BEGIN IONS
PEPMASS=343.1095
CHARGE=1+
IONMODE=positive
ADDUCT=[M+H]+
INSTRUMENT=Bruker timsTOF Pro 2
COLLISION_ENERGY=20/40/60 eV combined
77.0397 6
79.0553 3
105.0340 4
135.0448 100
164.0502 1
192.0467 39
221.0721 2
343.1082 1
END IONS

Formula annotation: C18H15FN2O4
Top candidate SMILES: c1c(CNC(=O)c2cc3c(cc2F)NC(=O)CC3)ccc2c1OCO2
